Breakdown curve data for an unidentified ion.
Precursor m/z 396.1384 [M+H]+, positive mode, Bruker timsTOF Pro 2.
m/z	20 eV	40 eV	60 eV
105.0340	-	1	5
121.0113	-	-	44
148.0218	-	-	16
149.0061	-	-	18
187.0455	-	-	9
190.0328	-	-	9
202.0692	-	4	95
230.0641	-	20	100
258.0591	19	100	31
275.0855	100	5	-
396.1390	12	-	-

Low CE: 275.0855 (C14H15N2O2S+) most intense. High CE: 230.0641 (C13H12NOS+) most intense.
- Identify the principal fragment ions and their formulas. 275.0855 C14H15N2O2S+; 258.0591 C14H12NO2S+; 230.0641 C13H12NOS+; 202.0692 C12H12NS+; 148.0218 C8H6NS+; 121.0113 C7H5S+
- Molecular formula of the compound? C21H21N3O3S
- Resolved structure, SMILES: CCC(C)(NC(=O)c1ccccc1)c1nc(-c2ccc(O)c(C(N)=O)c2)cs1
- Library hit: 2-hydroxy-5-{2-[2-(phenylformamido)butan-2-yl]-1,3-thiazol-4-yl}benzamide
